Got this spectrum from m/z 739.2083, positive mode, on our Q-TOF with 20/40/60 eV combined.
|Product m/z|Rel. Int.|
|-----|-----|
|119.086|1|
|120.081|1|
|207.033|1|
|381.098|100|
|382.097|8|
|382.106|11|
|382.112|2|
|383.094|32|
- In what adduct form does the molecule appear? [2M+Na]+
- Write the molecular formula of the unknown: C19H19ClN2O3
- Substructures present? amide; methoxy; benzene ring; piperazine; aryl chloride
- What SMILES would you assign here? COc1cccc(C(=O)N2CCN(C(=O)c3ccccc3Cl)CC2)c1
